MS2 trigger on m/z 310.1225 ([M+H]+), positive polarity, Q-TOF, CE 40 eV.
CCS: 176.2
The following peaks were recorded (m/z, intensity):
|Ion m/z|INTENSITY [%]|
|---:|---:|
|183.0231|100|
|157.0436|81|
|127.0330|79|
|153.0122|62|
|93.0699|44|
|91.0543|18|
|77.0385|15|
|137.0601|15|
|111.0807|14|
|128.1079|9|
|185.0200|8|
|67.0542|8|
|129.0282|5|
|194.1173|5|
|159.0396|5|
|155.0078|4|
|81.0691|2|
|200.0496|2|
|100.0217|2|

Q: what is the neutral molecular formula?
C14H19N3O3S
Give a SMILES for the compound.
O=C(Nc1nc2c(s1)COCC2)NC1CC(CO)C2CC12
